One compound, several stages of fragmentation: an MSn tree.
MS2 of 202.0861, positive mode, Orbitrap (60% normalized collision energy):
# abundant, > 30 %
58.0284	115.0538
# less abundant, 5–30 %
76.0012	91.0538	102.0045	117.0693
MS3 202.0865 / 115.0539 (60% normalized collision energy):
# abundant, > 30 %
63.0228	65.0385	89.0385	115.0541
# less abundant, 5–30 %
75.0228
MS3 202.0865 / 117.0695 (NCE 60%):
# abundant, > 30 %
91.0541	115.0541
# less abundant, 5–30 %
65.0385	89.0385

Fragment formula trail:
C12H12NO2+, minus C3H5NO2 gives C9H7+
C12H12NO2+, minus C3H3NO2 gives C9H9+
{"adduct": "[M+H-H2O]+", "formula": "C12H13NO3", "smiles": "CN1C(=O)CC(C(=O)O)C1c1ccccc1"}
